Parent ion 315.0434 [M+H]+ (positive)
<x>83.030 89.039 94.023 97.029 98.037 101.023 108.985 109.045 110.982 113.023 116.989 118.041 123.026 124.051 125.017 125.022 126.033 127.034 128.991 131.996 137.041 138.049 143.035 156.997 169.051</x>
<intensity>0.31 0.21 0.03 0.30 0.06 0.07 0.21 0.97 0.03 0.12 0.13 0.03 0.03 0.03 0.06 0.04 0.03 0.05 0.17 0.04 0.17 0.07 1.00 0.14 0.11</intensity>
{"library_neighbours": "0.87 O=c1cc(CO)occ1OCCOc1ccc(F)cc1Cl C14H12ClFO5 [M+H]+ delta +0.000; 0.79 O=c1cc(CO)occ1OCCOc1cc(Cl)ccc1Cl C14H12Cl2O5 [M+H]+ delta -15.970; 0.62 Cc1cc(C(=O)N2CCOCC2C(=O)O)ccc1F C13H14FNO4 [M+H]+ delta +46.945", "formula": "C14H12ClFO5", "fragments": "137.041 C8H6FO+; 128.991 C6H3ClF+; 125.022 C6H5O3+; 116.989 C5H3ClF+; 113.023 C5H5O3+; 109.045 C7H6F+; 98.037 C5H6O2+; 83.030 C5H4F+", "diagnostic_ions": "109.045 = fluorobenzyl", "smiles": "O=c1cc(CO)occ1OCCOc1ccc(Cl)c(F)c1", "instrument": "Bruker timsTOF Pro 2", "collision_energy": "60 eV", "ccs": "169.1"}
